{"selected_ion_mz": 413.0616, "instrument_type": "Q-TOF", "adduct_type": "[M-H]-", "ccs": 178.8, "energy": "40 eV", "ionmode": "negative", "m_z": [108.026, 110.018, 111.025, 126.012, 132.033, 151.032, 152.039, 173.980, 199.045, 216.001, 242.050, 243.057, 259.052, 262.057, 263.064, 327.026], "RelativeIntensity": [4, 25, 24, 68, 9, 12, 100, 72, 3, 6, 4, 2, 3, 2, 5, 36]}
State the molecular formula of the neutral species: C17H16F2N2O6S
What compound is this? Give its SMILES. NC(=O)c1ccc(NS(=O)(=O)c2ccc(OCCCC(=O)O)c(F)c2)c(F)c1
Library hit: 4-{4-[(4-carbamoyl-2-fluorophenyl)sulfamoyl]-2-fluorophenoxy}butanoic acid
